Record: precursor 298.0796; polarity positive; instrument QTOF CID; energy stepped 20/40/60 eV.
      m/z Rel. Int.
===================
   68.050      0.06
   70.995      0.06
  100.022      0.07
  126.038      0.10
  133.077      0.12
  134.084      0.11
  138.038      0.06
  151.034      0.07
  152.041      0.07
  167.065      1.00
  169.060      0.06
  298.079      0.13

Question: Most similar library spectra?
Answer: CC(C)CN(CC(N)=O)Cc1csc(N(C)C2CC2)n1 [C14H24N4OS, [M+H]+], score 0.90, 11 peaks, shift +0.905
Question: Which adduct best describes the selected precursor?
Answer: [M+H]+
Question: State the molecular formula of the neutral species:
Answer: C11H15N5OS2
Question: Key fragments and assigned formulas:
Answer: 167.065 C8H11N2S+, 152.041 C7H8N2S+, 151.034 C7H7N2S+, 138.038 C7H8NS+, 100.022 C4H6NS+, 68.050 C4H6N+
Question: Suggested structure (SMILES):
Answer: CN(c1nc(CSc2n[nH]c(=O)n2C)cs1)C1CC1
